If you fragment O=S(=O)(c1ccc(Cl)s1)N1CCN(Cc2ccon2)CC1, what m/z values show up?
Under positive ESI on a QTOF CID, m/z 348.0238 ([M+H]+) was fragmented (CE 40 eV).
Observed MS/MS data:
68.0507 | 3 <C4H6N+>
82.0532 | 3 <C4H6N2+>
83.0374 | 9 <C4H5NO+>
83.0613 | 8 <C4H7N2+>
84.0690 | 5 <C4H8N2+>
85.0770 | 12 <C4H9N2+>
97.0767 | 56 <C5H9N2+>
99.0924 | 3 <C5H11N2+>
121.0767 | 3 <C7H9N2+>
123.0558 | 4 <C6H7N2O+>
125.0715 | 8 <C6H9N2O+>
130.9721 | 80
138.1036 | 3 <C7H12N3+>
180.9183 | 6 <C4H2ClO2S2+>
279.0031 | 100 <C9H12ClN2O2S2+>
CCS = 176.3
